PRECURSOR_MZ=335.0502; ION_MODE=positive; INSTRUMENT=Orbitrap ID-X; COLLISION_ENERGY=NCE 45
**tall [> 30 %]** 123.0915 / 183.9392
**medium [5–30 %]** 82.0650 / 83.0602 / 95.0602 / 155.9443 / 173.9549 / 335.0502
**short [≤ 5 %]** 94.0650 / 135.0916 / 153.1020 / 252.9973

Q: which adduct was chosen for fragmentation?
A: [M+H]+
Q: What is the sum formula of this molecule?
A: C14H15BrN4O
Q: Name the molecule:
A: 3-bromo-5-{3-[(2-methyl-1H-imidazol-1-yl)methyl]azetidine-1-carbonyl}pyridine
Q: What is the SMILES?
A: Cc1nccn1CC1CN(C(=O)c2cncc(Br)c2)C1
